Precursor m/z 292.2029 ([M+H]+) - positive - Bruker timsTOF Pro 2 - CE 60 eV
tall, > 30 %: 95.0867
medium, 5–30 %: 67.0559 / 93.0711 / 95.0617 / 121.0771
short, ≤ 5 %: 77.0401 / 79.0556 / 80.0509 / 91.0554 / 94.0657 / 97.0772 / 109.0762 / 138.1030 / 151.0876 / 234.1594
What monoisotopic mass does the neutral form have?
291.1947
Formula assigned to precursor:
C16H26N3O2+
Annotated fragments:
121.0771 C7H9N2+; 95.0867 C7H11+; 95.0617 C5H7N2+; 93.0711 C7H9+; 67.0559 C5H7+
Formula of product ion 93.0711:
C7H9+
Single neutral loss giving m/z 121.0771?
C9H17NO2
What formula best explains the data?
C16H25N3O2
Unsaturation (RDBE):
6
Notes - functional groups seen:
amide, methoxy, pyrazole
Structure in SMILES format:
COCCn1nc(C)c(NC(=O)C2CC3CCC2C3)c1C
Which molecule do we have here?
N-[1-(2-methoxyethyl)-3,5-dimethyl-1H-pyrazol-4-yl]bicyclo[2.2.1]heptane-2-carboxamide
